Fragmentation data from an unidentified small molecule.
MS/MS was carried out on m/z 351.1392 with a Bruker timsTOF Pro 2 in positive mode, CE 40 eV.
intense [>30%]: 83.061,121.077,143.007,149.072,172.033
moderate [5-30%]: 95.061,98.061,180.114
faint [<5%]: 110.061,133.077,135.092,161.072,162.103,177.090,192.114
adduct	[M+H]+
neutral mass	350.1310
fragments	172.033 C8H8ClFN+; 149.072 C8H9N2O+; 143.007 C7H5ClF+; 98.061 C5H8NO+; 83.061 C4H7N2+
formula	C17H20ClFN4O
rdbe	9
smiles	CN1C(=O)CC(CNCc2cc(F)cc(Cl)c2)C1c1nccn1C
